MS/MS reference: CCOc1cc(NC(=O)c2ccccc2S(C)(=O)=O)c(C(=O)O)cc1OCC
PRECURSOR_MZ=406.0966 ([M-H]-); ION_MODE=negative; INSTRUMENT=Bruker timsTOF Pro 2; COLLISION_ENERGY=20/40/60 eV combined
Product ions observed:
strong (>30%): 122.0248 180.9967 406.0967
medium (5-30%): 78.9865 151.0643 224.0932
weak (<5%): 94.0303 133.0297
CCS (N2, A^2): 199.9
